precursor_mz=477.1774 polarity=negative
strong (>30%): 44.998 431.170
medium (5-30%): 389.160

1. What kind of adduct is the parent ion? [M+HCOO]-
2. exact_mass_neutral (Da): 432.1784
3. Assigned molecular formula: C23H28O8
4. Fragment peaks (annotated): 431.170 C23H27O8-; 389.160 C21H25O7-; 44.998 CHO2-
5. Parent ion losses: CH2O2 (formic acid from the adduct) to 431.170
6. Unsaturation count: 10
7. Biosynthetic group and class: Terpenoids; Diterpenoids; Spongiane diterpenoids
8. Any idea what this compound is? Salvinorin A
9. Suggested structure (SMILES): COC(=O)C1CC(OC(C)=O)C(=O)C2C1(C)CCC1C(=O)OC(c3ccoc3)CC12C
10. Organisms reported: Salvia divinorum
11. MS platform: Orbitrap ID-X
12. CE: 15% (normalized)
